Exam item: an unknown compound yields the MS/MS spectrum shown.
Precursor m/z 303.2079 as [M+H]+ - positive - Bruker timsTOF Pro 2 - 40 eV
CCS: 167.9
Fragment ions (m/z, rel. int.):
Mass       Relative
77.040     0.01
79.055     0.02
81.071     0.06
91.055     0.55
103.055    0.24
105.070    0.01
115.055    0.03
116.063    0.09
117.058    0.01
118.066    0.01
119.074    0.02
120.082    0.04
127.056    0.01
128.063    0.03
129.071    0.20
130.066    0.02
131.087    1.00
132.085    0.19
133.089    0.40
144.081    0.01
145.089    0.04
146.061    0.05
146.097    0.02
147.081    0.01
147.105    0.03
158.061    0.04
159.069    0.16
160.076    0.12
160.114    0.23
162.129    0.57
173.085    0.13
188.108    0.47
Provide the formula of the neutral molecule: C18H26N2O2. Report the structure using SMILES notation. C(=O)(NC1CCCOCC1)N(C)CC1(c2ccccc2)CC1. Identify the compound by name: 3-methyl-1-(oxepan-4-yl)-3-[(1-phenylcyclopropyl)methyl]urea.
